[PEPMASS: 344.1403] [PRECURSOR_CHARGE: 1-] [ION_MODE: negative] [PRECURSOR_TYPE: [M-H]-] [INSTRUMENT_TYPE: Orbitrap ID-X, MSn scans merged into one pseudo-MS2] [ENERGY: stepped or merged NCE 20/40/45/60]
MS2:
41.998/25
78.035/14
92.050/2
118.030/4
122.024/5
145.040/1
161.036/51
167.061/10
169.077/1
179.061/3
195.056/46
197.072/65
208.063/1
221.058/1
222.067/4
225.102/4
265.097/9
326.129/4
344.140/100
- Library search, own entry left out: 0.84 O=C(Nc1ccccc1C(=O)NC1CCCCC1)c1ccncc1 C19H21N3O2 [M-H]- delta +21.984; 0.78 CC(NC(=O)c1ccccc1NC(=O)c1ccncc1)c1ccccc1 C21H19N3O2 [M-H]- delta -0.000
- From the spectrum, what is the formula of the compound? C21H19N3O2
- Can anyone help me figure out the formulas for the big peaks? 197.072 C12H9N2O-, 195.056 C12H7N2O-, 161.036 C8H5N2O2-
- Marker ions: 41.998 = cyanate
- Structure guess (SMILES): CC(NC(=O)c1ccccc1NC(=O)c1cccnc1)c1ccccc1
